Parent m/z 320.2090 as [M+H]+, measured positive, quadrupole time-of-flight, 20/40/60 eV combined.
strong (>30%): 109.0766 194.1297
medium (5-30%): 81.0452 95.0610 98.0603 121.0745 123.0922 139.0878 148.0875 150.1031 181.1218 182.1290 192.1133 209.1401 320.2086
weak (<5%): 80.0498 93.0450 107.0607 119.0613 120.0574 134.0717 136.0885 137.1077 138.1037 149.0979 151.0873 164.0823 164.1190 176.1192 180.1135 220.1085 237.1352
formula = C16H25N5O2
smiles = CCn1cc(C2CN(Cc3nc(CC(C)C)no3)CCO2)cn1
